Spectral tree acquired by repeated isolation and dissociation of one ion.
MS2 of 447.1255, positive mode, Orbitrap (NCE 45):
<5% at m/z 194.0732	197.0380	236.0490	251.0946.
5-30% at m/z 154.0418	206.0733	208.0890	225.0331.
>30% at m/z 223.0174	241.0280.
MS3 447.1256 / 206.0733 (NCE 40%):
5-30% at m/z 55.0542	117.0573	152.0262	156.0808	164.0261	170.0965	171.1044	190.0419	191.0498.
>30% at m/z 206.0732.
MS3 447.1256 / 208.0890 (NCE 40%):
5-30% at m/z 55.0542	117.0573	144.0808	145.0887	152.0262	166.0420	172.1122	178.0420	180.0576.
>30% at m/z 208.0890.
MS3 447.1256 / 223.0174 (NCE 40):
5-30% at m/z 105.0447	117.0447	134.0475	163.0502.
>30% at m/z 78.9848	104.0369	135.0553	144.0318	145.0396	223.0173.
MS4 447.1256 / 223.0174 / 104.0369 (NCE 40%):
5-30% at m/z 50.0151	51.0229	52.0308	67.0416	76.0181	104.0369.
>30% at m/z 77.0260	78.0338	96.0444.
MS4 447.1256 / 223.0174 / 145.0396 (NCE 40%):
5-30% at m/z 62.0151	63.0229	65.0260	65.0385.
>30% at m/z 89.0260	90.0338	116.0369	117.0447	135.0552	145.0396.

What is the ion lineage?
C21H24ClN4O3S+, minus C9H11N3O3S gives C12H13ClN+
C21H24ClN4O3S+, minus C9H9N3O3S gives C12H15ClN+
C21H24ClN4O3S+, minus C12H17ClN2 gives C9H7N2O3S+, minus CH2O2S gives C8H5N2O+
Q: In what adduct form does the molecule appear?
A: [M+H]+
Q: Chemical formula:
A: C21H23ClN4O3S
Q: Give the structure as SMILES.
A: Cc1ccc(Cl)cc1N1CCC(CNC(=O)c2nc(S(C)(=O)=O)n3ccccc23)C1
